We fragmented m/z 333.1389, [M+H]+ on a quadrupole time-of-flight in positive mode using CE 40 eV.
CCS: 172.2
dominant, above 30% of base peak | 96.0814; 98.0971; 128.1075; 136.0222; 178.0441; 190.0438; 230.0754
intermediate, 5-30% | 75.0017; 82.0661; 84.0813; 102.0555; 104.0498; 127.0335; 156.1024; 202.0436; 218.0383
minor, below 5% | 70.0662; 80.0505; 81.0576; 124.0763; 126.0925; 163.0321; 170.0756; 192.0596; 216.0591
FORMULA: C16H20N4O2S
SMILES: s1nc(-c2ccccc2)nc1NC1CCN(C(=O)COC)CC1
NAME: 2-methoxy-1-{4-[(3-phenyl-1,2,4-thiadiazol-5-yl)amino]piperidin-1-yl}ethan-1-one
